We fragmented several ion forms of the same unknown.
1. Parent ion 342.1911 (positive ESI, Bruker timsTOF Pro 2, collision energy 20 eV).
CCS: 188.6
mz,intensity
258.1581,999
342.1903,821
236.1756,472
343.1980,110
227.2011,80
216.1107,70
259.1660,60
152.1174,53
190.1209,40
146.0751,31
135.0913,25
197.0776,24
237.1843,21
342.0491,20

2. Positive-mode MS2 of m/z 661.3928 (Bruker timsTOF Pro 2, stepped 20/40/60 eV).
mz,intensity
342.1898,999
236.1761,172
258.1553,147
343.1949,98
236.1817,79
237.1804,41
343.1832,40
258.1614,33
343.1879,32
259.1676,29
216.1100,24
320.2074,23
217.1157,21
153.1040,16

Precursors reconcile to 319.2019 from 342.1911 as [M+Na]+; 319.2018 from 661.3928 as [2M+Na]+.
Q: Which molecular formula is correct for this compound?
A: C16H25N5O2
Q: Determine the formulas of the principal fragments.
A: from the [M+Na]+ precursor, 258.1581 C13H21N3NaO+; 236.1756 C13H22N3O+; 216.1107 C10H15N3NaO+
Q: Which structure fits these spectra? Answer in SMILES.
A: Cc1nc(C2(NCc3noc(C(C)(C)C)n3)CCCCC2)no1
